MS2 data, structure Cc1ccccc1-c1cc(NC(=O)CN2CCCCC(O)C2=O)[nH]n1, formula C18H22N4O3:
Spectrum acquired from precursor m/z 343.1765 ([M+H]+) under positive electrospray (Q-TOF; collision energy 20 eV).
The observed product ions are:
{170.082, 100};{142.087, 35};{114.092, 9};{325.167, 7};{343.177, 2}
Ion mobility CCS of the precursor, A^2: 189.7
